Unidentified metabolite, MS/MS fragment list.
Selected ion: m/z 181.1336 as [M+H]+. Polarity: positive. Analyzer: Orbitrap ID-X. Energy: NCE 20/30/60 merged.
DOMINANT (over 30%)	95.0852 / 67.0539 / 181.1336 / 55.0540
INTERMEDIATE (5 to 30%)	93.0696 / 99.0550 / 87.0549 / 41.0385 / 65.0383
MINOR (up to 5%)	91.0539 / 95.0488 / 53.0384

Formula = C10H16N2O
Rdbe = 4
Name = Rilmenidine
Smiles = C1COC(NC(C2CC2)C2CC2)=N1
